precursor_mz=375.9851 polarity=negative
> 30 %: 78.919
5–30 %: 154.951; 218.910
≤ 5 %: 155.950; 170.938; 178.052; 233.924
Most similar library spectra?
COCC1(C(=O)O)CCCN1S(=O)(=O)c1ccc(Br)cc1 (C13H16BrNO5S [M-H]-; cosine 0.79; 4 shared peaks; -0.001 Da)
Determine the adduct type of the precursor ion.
[M-H]-
Neutral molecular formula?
C13H16BrNO5S
Going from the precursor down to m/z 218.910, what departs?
C7H11NO3
Groups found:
carboxylic acid; sulfonamide; benzene ring; aryl bromide
Annotation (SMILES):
O=C(O)c1ccc(S(=O)(=O)NCC2CCCOC2)c(Br)c1
Which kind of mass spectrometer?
Bruker timsTOF Pro 2
Collision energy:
60 eV
CCS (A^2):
179.6
